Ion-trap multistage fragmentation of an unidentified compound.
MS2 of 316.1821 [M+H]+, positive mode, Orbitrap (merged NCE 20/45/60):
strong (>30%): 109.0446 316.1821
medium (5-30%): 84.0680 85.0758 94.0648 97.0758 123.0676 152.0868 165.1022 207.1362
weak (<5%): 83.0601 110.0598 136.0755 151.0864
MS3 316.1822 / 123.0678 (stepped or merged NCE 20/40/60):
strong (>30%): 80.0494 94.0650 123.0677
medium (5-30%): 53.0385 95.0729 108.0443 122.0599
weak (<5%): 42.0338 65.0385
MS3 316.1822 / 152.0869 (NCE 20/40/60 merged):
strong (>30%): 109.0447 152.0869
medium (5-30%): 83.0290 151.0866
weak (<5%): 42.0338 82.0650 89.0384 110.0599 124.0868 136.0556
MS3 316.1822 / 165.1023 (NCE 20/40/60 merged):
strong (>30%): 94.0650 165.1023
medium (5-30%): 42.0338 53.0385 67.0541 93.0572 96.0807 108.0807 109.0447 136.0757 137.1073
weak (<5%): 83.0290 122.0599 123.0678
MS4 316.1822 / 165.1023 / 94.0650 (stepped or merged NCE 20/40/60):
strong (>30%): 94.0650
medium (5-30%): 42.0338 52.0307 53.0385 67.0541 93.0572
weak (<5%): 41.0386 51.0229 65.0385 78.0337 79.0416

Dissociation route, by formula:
C18H23FN3O+, minus C11H14FN2 gives C7H9NO+
C18H23FN3O+, minus C9H12N2O gives C9H11FN+
C18H23FN3O+, minus C9H10FN gives C9H13N2O+, minus C3H5NO gives C6H8N+
formula: C18H22FN3O
smiles: Cn1ccc(CN2CCN(Cc3cccc(F)c3)CC2)cc1=O
